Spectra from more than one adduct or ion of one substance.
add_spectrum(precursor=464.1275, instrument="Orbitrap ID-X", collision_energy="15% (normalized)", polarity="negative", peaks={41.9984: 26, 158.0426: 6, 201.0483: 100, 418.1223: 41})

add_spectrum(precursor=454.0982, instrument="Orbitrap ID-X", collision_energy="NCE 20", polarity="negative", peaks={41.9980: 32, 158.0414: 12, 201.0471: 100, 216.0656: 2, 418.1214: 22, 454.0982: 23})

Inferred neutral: 419.1293 from 464.1275 as [M+HCOO]-; 419.1288 from 454.0982 as [M+Cl]-
What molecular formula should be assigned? C20H19F2N3O5
Which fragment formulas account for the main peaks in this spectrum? from the [M+Cl]- precursor, 418.1214 C20H18F2N3O5-; 41.9980 CNO-
Structure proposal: O1CCOc2cc(N3CC(NC(=O)Nc4ccc(OC(F)F)cc4)CC3=O)ccc21
